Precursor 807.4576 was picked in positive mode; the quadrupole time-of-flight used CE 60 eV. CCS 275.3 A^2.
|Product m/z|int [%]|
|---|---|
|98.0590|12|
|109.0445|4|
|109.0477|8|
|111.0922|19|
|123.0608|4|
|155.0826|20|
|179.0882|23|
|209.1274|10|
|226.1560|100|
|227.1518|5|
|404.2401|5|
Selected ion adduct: [2M+H]+
Q: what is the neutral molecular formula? C22H30FN3O3
Give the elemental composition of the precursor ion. C44H61F2N6O6+
Main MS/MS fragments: 209.1274 C11H17N2O2+; 123.0608 C8H8F+; 111.0922 C6H11N2+; 109.0445 C7H6F+; 98.0590 C5H8NO+
What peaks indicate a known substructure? 109.0445 = fluorobenzyl
Rings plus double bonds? 9
Report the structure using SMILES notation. O=C(N1CCCC1)N1CCC(C(=O)NC2(c3ccc(F)cc3)CCOCC2)CC1
